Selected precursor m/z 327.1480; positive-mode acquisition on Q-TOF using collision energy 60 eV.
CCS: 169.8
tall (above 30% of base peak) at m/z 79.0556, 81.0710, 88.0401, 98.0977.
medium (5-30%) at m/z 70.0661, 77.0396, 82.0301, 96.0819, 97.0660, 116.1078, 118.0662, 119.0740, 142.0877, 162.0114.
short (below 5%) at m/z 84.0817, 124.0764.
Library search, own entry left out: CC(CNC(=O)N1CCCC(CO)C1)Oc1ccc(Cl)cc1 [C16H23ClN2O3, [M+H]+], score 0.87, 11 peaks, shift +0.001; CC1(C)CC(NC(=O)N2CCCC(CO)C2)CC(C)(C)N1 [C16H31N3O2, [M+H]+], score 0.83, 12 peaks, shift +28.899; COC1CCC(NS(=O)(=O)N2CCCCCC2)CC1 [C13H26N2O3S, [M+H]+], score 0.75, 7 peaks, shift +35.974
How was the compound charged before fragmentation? [M+H]+
Candidate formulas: C16H23ClN2O3 (+3.1 ppm), C15H23N2O4P (+3.6 ppm), C14H19FN4O4 (+5.2 ppm), C21H23ClO (-9.3 ppm); 44 CHNOPSFCl formulas within 10 ppm
Molecular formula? C16H23ClN2O3
Main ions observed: 119.0740 C8H9N+, 98.0977 C6H12N+, 96.0819 C6H10N+, 81.0710 C6H9+, 79.0556 C6H7+
Give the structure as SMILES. COC(CNC(=O)N1CCCC(CO)C1)c1cccc(Cl)c1
